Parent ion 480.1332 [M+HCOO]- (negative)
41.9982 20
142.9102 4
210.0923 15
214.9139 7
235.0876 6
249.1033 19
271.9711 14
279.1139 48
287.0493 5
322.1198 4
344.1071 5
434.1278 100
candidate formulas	C24H22ClN3O3 (+0.1 ppm), C18H23ClN7O2P (+2.4 ppm), C12H25ClF2N7O4P (-2.8 ppm), C21H29Cl2F2NS (-3.6 ppm); 100 CHNOPSFCl formulas within 5 ppm
formula	C24H22ClN3O3
precursor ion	C25H23ClN3O5-
fragments	434.1278 C24H21ClN3O3-, 322.1198 C18H16N3O3-, 279.1139 C17H15N2O2-, 249.1033 C16H13N2O-, 235.0876 C15H11N2O-, 210.0923 C14H12NO-, 41.9982 CNO-
rdbe	15
smiles	c1cc(NC(=O)c2ccc(C)cc2)ccc1C(=O)NCCNC(=O)c1ccccc1Cl
instrument	Orbitrap ID-X
collision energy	NCE 15/20/60 merged
